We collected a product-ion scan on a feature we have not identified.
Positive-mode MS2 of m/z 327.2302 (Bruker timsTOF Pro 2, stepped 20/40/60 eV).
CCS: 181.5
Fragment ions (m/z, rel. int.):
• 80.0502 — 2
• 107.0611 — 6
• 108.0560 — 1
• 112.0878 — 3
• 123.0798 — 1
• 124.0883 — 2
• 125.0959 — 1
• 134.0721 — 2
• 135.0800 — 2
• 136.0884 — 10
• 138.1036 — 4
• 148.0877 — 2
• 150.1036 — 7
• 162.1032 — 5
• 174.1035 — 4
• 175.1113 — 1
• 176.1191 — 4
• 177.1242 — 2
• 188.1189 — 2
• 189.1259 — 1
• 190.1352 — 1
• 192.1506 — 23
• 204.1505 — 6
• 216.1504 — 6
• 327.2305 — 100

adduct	[M+H]+
formula	C18H26N6
smiles	Cc1cnc(C)c(N2CC(c3nc(C(C)C)n[nH]3)C(C3CC3)C2)n1
name	3-[(3R,4R)-3-cyclopropyl-4-[3-(propan-2-yl)-1H-1,2,4-triazol-5-yl]pyrrolidin-1-yl]-2,5-dimethylpyrazine
